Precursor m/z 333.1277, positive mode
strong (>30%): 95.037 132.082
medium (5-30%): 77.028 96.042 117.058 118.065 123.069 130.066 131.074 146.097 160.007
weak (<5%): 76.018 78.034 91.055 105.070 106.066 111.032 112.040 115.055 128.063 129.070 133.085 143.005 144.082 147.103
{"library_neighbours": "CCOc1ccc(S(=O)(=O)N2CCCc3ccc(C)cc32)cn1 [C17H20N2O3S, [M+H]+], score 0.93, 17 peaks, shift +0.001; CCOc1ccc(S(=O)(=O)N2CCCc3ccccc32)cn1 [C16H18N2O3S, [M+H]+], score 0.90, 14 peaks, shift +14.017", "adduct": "[M+H]+", "candidate_formulas": "C12H23F3N2OS2 (+0.1 ppm), C9H22ClFN6O2S (+2.0 ppm), C17H20N2O3S (+2.9 ppm), C19H18F2O3 (-6.0 ppm), C17H23ClF2S (+8.2 ppm); 72 CHNOPSFCl formulas within 10 ppm", "formula": "C17H20N2O3S", "fragments": "132.082 C9H10N+; 131.074 C9H9N+; 130.066 C9H8N+; 117.058 C8H7N+; 95.037 C5H5NO+", "groups": "aniline nitrogen, sulfonamide, benzene ring, pyridine", "smiles": "CCOc1ccc(S(=O)(=O)N2CCC(C)c3ccccc32)cn1", "name": "1-[(6-ethoxypyridin-3-yl)sulfonyl]-4-methyl-1,2,3,4-tetrahydroquinoline", "instrument": "Bruker timsTOF Pro 2", "collision_energy": "60 eV", "ccs": "175.0"}
